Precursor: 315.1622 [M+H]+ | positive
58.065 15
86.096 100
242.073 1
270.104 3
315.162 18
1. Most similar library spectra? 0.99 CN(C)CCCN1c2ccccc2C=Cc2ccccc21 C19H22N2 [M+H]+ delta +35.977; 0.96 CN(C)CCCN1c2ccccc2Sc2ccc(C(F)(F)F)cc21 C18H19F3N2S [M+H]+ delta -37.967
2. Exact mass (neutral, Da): 314.1550
3. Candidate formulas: C14H28F2OS2 (-0.1 ppm), C19H23ClN2 (-0.2 ppm), C16H24ClFN2O (-3.8 ppm), C9H23FN6O3S (+4.1 ppm), C13H27FO5S (-4.5 ppm); 15 CHNOPSFCl formulas within 5 ppm
4. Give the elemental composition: C19H23ClN2
5. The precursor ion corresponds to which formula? C19H24ClN2+
6. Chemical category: Dibenzazepines
7. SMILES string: CN(C)CCCN1c2ccccc2CCc2ccc(Cl)cc21
8. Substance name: clomipramine
9. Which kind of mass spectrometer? Orbitrap ID-X
10. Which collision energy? NCE 20%
